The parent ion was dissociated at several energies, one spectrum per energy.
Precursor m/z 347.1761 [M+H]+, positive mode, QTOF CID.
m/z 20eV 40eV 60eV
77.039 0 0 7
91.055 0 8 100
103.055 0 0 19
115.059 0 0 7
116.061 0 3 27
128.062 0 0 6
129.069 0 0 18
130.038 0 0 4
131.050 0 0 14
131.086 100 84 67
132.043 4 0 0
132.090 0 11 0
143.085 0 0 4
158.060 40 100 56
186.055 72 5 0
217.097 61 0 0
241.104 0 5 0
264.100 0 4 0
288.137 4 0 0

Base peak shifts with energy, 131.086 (C10H11+) first, then 91.055 (C7H7+) at the top of the ramp.
{"formula": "C22H22N2O2", "smiles": "c1cccc2c1C(N(C)C(=O)CN1C(=C)c3ccccc3C1=O)CCC2"}
